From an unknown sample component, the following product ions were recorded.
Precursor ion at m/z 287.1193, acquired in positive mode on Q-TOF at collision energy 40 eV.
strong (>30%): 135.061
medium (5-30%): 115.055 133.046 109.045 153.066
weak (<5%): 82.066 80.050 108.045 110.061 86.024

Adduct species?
[M+H]+
Deduce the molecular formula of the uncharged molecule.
C16H15FN2O2
Structure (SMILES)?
O=C(NC1CCc2cc(F)ccc21)c1cc(C2CC2)no1
